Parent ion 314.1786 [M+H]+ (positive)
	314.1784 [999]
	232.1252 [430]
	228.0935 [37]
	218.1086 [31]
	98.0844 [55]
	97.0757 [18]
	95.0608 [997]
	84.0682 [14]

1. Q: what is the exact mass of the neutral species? 313.1703
2. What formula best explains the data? C17H20FN5
3. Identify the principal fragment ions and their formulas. 232.1252 C13H15FN3+; 98.0844 C5H10N2+; 95.0608 C5H7N2+
4. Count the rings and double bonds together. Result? 10
5. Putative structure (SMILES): Cn1ccnc1CN1CCN(Cc2ccc(F)cc2C#N)CC1
6. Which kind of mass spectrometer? Bruker timsTOF Pro 2
7. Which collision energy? 20 eV
8. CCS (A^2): 170.8
